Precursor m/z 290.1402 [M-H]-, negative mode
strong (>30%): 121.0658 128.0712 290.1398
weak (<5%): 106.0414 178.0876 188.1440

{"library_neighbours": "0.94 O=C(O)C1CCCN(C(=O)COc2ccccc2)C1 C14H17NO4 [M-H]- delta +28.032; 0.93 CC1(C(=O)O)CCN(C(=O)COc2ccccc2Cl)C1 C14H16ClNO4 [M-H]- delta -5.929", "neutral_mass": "291.1471", "candidate_formulas": "C16H21NO4 (+1.4 ppm), C10H22N5O3P (+5.0 ppm), C7H20F3N7S (+7.5 ppm), C6H20ClF2N9 (-8.1 ppm); 17 CHNOPSFCl formulas within 10 ppm", "formula": "C16H21NO4", "fragments": "178.0876 C10H12NO2-; 128.0712 C6H10NO2-; 121.0658 C8H9O-", "rdbe": "7", "smiles": "Cc1ccc(C)c(OCC(=O)N2CCC(C(=O)O)CC2)c1", "instrument": "Bruker timsTOF Pro 2", "collision_energy": "20/40/60 eV combined", "ccs": "188.7"}
